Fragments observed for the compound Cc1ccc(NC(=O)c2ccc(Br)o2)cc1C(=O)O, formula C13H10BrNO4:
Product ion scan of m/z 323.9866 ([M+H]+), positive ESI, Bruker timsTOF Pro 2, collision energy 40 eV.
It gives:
79.0542 (13)(C6H7+) 143.0738 (13) 170.0602 (16)(C11H8NO+) 171.0683 (13)(C11H9NO+) 172.9240 (100)(C5H2BrO2+) 277.9808 (18)(C12H9BrNO2+)
CCS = 167.1
